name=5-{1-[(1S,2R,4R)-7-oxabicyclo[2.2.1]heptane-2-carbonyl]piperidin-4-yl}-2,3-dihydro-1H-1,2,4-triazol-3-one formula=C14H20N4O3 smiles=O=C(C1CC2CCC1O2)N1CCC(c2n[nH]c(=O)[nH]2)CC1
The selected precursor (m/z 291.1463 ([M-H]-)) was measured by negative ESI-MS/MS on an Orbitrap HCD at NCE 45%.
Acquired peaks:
41.9981 = 8 = CNO-; 96.0449 = 2 = C5H6NO-; 138.0667 = 5 = C6H8N3O-; 140.0711 = 9 = C7H10NO2-; 150.0666 = 9 = C7H8N3O-; 167.0930 = 100 = C7H11N4O-; 291.1457 = 11 = C14H19N4O3-
